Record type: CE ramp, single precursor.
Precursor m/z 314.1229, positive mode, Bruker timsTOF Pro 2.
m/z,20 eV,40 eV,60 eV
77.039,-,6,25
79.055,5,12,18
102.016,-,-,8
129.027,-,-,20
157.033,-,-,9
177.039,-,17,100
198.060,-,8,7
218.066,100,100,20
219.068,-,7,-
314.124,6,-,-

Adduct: [M+H]+
Fragments: 218.066 C7H7F3N5+
Formula: C13H14F3N5O
Smiles: Cc1cc(NC2C=CC(CO)C2)n2nc(C(F)(F)F)nc2n1
